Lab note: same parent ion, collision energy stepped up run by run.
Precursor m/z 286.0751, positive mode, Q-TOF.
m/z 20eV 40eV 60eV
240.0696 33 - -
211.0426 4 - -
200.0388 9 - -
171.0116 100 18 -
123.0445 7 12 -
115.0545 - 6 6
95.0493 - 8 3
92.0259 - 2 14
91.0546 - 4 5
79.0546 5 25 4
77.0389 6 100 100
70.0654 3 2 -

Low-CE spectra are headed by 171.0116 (C7H7O3S+); high-CE spectra are headed by 77.0389 (C6H5+).
ADDUCT: [M+H]+
FORMULA: C12H15NO5S
SMILES: C=CCN(CC(=O)O)S(=O)(=O)c1ccccc1OC
